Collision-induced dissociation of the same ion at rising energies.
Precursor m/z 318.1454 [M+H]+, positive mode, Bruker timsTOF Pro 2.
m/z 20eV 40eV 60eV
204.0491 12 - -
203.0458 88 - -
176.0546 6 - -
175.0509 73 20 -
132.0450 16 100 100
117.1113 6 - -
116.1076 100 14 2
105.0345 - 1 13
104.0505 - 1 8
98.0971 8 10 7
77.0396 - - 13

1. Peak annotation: 203.0458 C10H7N2O3+; 175.0509 C9H7N2O2+; 116.1076 C6H14NO+; 105.0345 C7H5O+; 77.0396 C6H5+
2. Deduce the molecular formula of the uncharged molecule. C16H19N3O4
3. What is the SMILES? CC1CN(C(=O)Cn2c(=O)[nH]c(=O)c3ccccc32)CCC1O
